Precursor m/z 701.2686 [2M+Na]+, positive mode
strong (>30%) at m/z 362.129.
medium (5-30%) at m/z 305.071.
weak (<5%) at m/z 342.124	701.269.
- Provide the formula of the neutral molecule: C16H19F2N3O3
- Sum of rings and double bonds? 8
- Instrument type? Bruker timsTOF Pro 2
- CE: 20/40/60 eV combined
- Collision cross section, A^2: 246.4
